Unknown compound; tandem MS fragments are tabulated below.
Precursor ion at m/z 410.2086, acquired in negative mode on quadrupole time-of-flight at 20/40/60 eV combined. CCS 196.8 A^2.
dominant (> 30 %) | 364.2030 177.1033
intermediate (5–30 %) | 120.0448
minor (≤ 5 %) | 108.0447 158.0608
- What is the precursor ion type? [M+HCOO]-
- Anyone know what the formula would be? C22H27N3O2
- Moieties: phenol, aniline nitrogen, urea, benzene ring, piperazine
- Proposed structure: O=C(NC(c1ccccc1)C1CCC1)N1CCN(c2cccc(O)c2)CC1
